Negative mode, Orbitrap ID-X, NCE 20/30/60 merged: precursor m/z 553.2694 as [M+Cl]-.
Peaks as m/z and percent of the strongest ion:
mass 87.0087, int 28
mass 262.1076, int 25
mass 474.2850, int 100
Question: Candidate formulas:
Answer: C24H38F4N6O2 (+1.5 ppm), C28H42N2O7 (+1.5 ppm), C29H40F6O (+3.2 ppm), C28H42F4O4 (-3.7 ppm); 92 CHNOPSFCl formulas within 5 ppm
Question: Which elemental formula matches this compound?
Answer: C28H42N2O7
Question: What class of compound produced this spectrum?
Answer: Phenylpropanoids and polyketides / Macrolactams
Question: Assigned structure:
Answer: COC1CCC=C(C)C(=O)Nc2cc(O)cc(c2)CC(C)CC(OC)C(O)C(C)C=C(C)C1OC(N)=O
